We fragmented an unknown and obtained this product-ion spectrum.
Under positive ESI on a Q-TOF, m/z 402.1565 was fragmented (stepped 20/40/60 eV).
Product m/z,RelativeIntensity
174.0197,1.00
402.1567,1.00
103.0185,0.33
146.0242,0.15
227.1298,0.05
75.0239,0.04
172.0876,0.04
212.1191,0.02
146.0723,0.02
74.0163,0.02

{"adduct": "[M+H]+", "precursor_ion": "C22H20N5O3+", "formula": "C22H19N5O3", "rdbe": "16", "groups": "amide, imide, benzene ring, piperidine", "name": "5-[4-(3-phenyl-1H-1,2,4-triazol-5-yl)piperidine-1-carbonyl]-2,3-dihydro-1H-isoindole-1,3-dione", "smiles": "O=C1NC(=O)c2cc(C(=O)N3CCC(c4nc(-c5ccccc5)n[nH]4)CC3)ccc21"}
